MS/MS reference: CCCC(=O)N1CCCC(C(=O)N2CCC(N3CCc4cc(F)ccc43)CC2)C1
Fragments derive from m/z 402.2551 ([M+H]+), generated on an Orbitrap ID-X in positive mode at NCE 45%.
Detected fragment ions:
Peak m/z	Intensity	annotation
56.0495	2	C3H6N+
70.0651	2	C4H8N+
84.0808	92	C5H10N+
112.0758	100	C6H10NO+
138.0714	2	C8H9FN+
150.0715	2	C9H9FN+
154.1228	41	C9H16NO+
176.0873	3	C11H11FN+
182.1180	44	C10H16NO2+
195.1496	10	C11H19N2O+
221.1455	6	C13H18FN2+
265.1919	2	C15H25N2O2+
332.2140	11	C19H27FN3O+
